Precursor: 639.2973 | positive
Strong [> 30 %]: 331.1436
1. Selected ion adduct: [2M+Na]+
2. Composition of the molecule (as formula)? C16H21FN2O3
3. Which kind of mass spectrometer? Bruker timsTOF Pro 2
4. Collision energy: stepped 20/40/60 eV
5. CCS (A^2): 230.8
